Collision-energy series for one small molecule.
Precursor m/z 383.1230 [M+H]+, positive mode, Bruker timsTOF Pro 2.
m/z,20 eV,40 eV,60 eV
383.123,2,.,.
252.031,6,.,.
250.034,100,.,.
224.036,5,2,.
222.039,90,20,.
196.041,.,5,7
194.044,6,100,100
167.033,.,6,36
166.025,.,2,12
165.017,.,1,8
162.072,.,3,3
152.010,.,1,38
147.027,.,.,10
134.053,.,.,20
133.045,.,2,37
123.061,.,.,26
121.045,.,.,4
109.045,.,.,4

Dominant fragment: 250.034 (C12H9FNO2S+) at low energy, 194.044 (C10H9FNS+) at high energy.
formula	C21H19FN2O2S
smiles	N1(C(=O)Cn2c(-c3ccc(F)cc3)c(C)sc2=O)CCCc2ccccc21
